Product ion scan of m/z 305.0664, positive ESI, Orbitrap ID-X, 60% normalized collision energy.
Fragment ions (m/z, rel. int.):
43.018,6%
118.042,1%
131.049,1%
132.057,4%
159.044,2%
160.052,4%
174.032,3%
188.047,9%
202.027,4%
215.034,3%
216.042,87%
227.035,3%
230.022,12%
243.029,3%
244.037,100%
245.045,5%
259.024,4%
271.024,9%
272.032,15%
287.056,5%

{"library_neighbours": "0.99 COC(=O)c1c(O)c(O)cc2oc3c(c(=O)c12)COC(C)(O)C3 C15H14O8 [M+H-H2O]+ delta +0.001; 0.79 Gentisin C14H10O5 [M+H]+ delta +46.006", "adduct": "[M+H]+", "formula": "C15H12O7", "smiles": "COc1cc2oc3c(c(=O)c2c(C(=O)O)c1O)COC(C)=C3"}
